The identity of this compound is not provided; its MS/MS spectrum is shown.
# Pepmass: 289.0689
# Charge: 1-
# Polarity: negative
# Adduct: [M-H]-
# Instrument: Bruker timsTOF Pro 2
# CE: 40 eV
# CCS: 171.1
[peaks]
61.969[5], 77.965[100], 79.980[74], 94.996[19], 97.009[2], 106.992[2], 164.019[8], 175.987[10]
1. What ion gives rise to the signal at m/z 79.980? H2NO2S-
2. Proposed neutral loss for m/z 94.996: C6H14N2O3S
3. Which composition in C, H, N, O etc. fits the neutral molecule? C11H18N2O3S2
4. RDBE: 4
5. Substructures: amide, sulfonamide, thiophene
6. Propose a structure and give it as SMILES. O=S(N)(=O)c1ccc(CCNC(=O)CC(C)C)s1
